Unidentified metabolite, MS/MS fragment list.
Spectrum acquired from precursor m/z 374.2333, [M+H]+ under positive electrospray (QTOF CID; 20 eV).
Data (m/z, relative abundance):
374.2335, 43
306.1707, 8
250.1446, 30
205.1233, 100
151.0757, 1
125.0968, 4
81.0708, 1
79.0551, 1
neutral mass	373.2253
precursor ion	C22H32NO4+
fragments	306.1707 C17H24NO4+; 250.1446 C14H20NO3+; 205.1233 C13H17O2+
formula	C22H31NO4
rdbe	8
groups	amide, methoxy, benzene ring
smiles	COc1ccc(C2(C(=O)NC3CCOC4(CCC4)C3)CCCC2)cc1OC
name	1-(3,4-dimethoxyphenyl)-N-{5-oxaspiro[3.5]nonan-8-yl}cyclopentane-1-carboxamide
